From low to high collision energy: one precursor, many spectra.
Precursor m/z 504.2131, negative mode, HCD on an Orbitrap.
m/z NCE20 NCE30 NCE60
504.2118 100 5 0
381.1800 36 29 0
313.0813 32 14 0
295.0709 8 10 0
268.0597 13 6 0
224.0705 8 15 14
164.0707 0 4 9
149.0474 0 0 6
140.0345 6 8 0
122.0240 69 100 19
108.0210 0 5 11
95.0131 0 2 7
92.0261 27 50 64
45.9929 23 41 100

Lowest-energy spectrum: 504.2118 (C28H30N3O6-) on top. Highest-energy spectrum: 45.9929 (NO2-) on top.
Precursor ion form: [M-H]-. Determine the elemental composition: C28H31N3O6. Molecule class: Piperidines / Benzylpiperidines. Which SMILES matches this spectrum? COC(=O)C1=C(C)NC(C)=C(C(=O)OC2CCCN(Cc3ccccc3)C2)C1c1cccc([N+](=O)[O-])c1. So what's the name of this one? Benidipine.
